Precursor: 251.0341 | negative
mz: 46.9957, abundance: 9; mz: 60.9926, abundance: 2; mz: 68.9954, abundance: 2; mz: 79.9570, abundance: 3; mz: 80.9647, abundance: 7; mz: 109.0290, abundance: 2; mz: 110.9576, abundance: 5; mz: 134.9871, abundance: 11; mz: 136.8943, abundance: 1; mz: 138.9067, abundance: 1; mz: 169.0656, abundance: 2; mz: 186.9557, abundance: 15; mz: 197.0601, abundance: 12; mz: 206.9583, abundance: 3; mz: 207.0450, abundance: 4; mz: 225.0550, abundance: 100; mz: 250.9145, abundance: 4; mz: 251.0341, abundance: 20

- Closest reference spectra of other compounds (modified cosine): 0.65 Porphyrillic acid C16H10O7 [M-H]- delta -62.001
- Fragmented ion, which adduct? [M-H]-
- Top-ranked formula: C15H8O4
- Major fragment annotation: 207.0450 C14H7O2-
- Predicted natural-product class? Polyketides; Polycyclic aromatic polyketides; Anthraquinones and anthrones
- Exam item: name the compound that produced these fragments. Anthraquinone-2-carboxylic acid
- Suggested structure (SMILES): c1cccc2c1C(=O)c1ccc(C(=O)O)cc1C2=O
- Has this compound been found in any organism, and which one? Handroanthus impetiginosus
- Which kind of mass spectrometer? Orbitrap ID-X
- CE: NCE 15/20/60 merged
